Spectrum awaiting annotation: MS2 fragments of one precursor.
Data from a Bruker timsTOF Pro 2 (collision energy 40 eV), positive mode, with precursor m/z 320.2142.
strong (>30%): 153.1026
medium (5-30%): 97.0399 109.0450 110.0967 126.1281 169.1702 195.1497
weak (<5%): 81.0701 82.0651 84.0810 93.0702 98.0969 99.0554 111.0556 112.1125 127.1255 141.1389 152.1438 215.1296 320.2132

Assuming [M+H]+, what neutral mass results? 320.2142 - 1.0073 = 319.2069 Da.
Candidate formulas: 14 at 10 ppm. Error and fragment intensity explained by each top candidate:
C15H27F2N3O2 -0.7 ppm, 94%
C18H26FN3O +2.9 ppm, 98%
C10H25N9O3 -3.5 ppm, 89%
C15H30FN3OS -7.6 ppm, 94%
C13H29N5O2S +8.5 ppm, 94%
C18H26FN3O is favoured by the fragmentation data (+2.9 ppm; RDBE 7).
Formulas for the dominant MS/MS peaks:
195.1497 C11H19N2O+, loss of C7H8FN
169.1702 C10H21N2+, loss of C8H6FNO
153.1026 C8H13N2O+, loss of C10H14FN
126.1281 C8H16N+, loss of C10H11FN2O
110.0967 C7H12N+, loss of C11H15FN2O
109.0450 C7H6F+, loss of C11H21N3O; fluorobenzyl
97.0399 C4H5N2O+, loss of C14H22FN
84.0810 C5H10N+, loss of C13H17FN2O
81.0701 C6H9+, loss of C12H18FN3O
Match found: C18H26FN3O / CC(C)N1C2CCC1CN(C(=O)NCc1cccc(F)c1)CC2
